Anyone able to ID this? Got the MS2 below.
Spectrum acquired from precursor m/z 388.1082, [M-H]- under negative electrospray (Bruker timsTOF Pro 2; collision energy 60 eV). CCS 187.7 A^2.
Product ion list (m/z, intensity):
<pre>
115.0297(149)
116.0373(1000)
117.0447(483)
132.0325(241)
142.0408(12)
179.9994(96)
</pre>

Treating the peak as [M-H]- leaves a neutral of 388.1082 + 1.0073 = 389.1155 Da.
Mass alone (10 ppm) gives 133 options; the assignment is C17H19N5O4S, error -0.8 ppm, RDBE 11.
Given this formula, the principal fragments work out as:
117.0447 C7H5N2-, loss of C10H13N3O4S
115.0297 C7H3N2-, loss of C10H15N3O4S
Candidate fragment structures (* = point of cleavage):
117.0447 *c1c[nH]c2ncccc12
115.0297 *c1c[nH]c2ncccc12
Which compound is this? 3-cyclopropyl-5-[(2R,4S)-4-methoxy-1-{1H-pyrrolo[2,3-b]pyridine-3-sulfonyl}pyrrolidin-2-yl]-1,2,4-oxadiazole, C17H19N5O4S, SMILES COC1CC(c2nc(C3CC3)no2)N(S(=O)(=O)c2c[nH]c3ncccc23)C1.
No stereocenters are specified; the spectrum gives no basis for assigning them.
